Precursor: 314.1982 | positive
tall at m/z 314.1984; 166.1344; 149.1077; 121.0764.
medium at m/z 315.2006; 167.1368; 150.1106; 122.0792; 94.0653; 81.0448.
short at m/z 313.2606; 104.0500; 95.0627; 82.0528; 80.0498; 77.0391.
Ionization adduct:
[M+H]+
Top-ranked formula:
C17H23N5O
Write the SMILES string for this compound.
C1CC(Cc2ncc[nH]2)CCN1C(=O)C1CCc2[nH]ncc2C1
MS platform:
Bruker timsTOF Pro 2
Energy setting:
stepped 20/40/60 eV
Collision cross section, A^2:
176.9
